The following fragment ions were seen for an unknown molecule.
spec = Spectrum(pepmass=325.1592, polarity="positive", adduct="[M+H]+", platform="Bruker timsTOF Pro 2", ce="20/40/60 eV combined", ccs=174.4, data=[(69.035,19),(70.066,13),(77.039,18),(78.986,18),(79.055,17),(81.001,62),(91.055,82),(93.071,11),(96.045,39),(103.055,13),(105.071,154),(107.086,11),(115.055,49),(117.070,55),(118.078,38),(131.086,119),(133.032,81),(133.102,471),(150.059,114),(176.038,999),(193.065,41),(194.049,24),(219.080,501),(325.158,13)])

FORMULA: C16H24N2O3S
SMILES: Cc1cccc(C)c1C(C)NC(=O)N1CCC(S(C)(=O)=O)C1
